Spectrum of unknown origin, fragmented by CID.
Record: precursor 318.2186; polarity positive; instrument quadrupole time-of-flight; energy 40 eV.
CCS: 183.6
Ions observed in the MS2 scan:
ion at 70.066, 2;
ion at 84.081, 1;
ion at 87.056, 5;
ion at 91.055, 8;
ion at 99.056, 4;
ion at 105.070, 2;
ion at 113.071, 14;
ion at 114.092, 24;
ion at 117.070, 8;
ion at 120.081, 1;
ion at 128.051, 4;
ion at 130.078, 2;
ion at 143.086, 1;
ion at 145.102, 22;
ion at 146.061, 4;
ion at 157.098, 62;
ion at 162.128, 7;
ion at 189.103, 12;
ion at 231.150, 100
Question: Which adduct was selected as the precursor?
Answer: [M+H]+
Question: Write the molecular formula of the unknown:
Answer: C18H27N3O2
Question: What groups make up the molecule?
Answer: tertiary amine; urea; benzene ring; morpholine; pyrrolidine
Question: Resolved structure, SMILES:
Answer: CC1CC(c2ccccc2)CN1C(=O)NCCN1CCOCC1
